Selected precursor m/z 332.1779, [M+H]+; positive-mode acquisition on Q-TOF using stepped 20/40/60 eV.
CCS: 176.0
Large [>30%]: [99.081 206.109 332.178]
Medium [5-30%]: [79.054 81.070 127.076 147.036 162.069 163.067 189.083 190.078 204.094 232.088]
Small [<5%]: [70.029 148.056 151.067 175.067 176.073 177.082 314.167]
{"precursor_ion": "C18H23FN3O2+", "formula": "C18H22FN3O2", "smiles": "CC1OCCCC1C(=O)N1CCN(c2cccc(F)c2C#N)CC1", "name": "2-fluoro-6-{4-[(2S,3S)-2-methyloxane-3-carbonyl]piperazin-1-yl}benzonitrile"}
